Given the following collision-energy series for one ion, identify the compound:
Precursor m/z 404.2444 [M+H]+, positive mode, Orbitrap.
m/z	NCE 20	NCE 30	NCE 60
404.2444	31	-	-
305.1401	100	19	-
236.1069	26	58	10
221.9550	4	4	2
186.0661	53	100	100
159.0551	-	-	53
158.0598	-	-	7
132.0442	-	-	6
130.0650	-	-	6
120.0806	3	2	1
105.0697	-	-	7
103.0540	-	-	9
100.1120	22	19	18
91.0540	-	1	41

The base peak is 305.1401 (C18H17N4O+) when the collision energy is low and 186.0661 (C10H8N3O+) when it is high.
Formula	C24H29N5O
Smiles	CC1CCN(C(CNC(=O)c2ccccc2Cn2cncn2)c2ccccc2)CC1
